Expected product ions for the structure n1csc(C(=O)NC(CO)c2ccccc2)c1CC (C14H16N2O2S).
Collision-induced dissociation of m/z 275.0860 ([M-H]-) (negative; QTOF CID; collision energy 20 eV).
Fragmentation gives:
# +++ [over 30%]
112.0232 [C5H6NS-]
# ++ [5 to 30%]
85.0127	104.0507 [C7H6N-]	132.0454 [C8H6NO-]	218.0647	245.0747 [C13H13N2OS-]
# + [up to 5%]
275.0888 [C14H15N2O2S-]
Collision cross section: 164.9
